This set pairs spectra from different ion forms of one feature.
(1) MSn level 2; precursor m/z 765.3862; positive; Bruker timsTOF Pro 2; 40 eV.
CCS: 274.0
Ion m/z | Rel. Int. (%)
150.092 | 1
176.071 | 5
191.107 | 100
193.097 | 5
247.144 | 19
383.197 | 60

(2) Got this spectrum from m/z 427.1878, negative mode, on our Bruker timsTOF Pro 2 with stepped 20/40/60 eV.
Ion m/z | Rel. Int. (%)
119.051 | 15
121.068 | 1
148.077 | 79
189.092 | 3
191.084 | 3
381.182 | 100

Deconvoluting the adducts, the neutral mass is 382.1895 from 765.3862 as [2M+H]+; 382.1896 from 427.1878 as [M+HCOO]-.
{"formula": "C22H26N2O4", "fragments": "from the [M+HCOO]- precursor, 381.182 C22H25N2O4-; 189.092 C12H13O2-; 148.077 C9H10NO-; 119.051 C8H7O-", "smiles": "CC(C)C(NC(=O)N1CCc2ccc(O)cc2C1)c1ccc2c(c1)OCCO2", "name": "N-[1-(2,3-dihydro-1,4-benzodioxin-6-yl)-2-methylpropyl]-7-hydroxy-1,2,3,4-tetrahydroisoquinoline-2-carboxamide"}
